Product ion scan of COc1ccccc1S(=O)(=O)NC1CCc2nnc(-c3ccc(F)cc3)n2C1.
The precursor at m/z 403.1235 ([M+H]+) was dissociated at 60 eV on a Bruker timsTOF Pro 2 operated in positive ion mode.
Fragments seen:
strong (>30%): 177.071 122.040 77.039
medium (5-30%): 231.105 216.094 214.078 204.094 202.078 201.071 190.078 171.012 137.051 95.061 95.049 79.054 78.034
weak (<5%): 176.062 149.052 95.029 68.050
Ion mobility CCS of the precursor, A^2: 190.3
